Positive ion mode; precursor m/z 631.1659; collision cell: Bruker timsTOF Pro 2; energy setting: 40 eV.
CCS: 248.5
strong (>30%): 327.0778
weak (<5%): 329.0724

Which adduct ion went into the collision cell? [2M+Na]+. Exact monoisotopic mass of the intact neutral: 304.0882. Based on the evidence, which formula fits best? C15H16N2O3S.
